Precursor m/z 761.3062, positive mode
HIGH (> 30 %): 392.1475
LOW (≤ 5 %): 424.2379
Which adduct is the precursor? [2M+Na]+. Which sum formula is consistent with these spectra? C21H23NO5. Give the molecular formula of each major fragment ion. 392.1475 C21H23NNaO5+. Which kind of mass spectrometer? Bruker timsTOF Pro 2. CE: 20 eV. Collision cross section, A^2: 274.6.
